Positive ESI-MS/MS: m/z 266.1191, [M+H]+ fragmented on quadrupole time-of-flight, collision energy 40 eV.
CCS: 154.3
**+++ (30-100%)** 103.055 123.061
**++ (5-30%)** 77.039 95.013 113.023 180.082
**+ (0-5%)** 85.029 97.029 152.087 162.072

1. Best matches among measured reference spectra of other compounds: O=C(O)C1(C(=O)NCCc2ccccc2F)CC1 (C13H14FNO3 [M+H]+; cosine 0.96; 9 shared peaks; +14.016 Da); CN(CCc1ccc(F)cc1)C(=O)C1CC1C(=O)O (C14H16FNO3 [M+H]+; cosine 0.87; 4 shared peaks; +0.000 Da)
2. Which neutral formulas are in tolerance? C14H16FNO3 (+1.5 ppm), C9H20ClN5S (-3.7 ppm), C8H17FN5O2P (+5.4 ppm), C9H16F5NO2 (+6.4 ppm); 17 CHNOPSFCl formulas within 10 ppm
3. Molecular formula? C14H16FNO3
4. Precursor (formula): C14H17FNO3+
5. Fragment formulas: 123.061 C8H8F+, 113.023 C5H5O3+, 95.013 C5H3O2+
6. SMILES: Fc1ccc(CCN(C)C(=O)C2(C(=O)O)CC2)cc1
